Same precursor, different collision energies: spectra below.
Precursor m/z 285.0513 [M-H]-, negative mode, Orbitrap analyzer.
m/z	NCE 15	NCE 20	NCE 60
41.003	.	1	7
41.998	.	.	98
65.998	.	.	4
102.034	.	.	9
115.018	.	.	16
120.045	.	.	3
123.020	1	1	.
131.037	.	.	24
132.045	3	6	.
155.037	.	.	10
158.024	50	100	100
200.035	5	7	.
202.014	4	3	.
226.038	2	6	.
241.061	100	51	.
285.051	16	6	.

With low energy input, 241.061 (C13H9N2O3-) is the prominent product ion; with high energy input, 158.024 (C9H4NO2-) is.
Peak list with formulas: 241.061 C13H9N2O3-; 158.024 C9H4NO2-; 131.037 C8H5NO-; 115.018 C8H3O-; 41.998 CNO-. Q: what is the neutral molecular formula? C14H10N2O5. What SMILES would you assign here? O=C(O)c1cc2cc(NC(=O)c3cc(C)no3)ccc2o1.
